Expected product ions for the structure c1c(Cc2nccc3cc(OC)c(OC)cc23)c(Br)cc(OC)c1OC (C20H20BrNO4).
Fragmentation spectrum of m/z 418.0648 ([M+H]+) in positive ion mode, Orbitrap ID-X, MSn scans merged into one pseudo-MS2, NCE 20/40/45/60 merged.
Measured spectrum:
+++ (above 30% of base peak): 128.0495 171.0680 202.0864 322.1078 338.1389 418.0652
++ (5-30%): 156.0444 278.0813 294.1127 307.1206 324.1234
